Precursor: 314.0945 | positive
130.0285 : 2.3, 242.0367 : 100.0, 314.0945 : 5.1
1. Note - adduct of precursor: [M+H-H2O]+
2. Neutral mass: 331.0975
3. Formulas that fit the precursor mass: C11H17F4N3O2S (+0.1 ppm), C18H18ClNO3 (+0.8 ppm), C11H24Cl2N3O2P (-1.6 ppm), C19H13F4N (-1.9 ppm); 33 CHNOPSFCl formulas within 5 ppm
4. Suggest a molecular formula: C18H18ClNO3
5. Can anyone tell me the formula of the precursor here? C18H17ClNO2+
6. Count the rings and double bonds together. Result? 10
7. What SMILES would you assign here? CCC(CO)NC(=O)c1ccccc1C(=O)c1ccc(Cl)cc1
8. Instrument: Orbitrap ID-X
9. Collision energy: NCE 30
